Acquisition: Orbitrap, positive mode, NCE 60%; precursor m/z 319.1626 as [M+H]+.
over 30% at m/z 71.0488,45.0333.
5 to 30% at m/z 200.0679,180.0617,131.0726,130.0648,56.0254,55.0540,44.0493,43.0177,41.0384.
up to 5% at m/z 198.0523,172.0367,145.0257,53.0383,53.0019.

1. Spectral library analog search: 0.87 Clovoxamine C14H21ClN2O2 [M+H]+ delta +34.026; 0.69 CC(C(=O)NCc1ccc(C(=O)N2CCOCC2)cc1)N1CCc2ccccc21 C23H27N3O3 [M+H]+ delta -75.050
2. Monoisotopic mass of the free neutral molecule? 318.1555
3. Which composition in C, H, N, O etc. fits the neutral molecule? C15H21F3N2O2
4. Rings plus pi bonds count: 5
5. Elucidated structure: COCCCCC(=NOCCN)c1ccc(C(F)(F)F)cc1
6. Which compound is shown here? fluvoxamine
